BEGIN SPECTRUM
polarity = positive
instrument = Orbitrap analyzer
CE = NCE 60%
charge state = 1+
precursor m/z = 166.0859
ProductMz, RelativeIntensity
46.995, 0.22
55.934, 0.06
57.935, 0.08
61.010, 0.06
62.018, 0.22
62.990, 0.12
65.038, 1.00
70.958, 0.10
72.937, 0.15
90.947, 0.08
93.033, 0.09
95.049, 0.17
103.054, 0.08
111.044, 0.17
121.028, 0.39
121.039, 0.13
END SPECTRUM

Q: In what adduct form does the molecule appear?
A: [M+H]+
Q: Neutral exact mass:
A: 165.0790
Q: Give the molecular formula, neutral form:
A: C9H11NO2
Q: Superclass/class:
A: Benzene and substituted derivatives / Benzoic acids and derivatives
Q: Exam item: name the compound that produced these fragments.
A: 2-ETHOXYBENZAMIDE
Q: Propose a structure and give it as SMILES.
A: O=C(N)c1ccccc1OCC
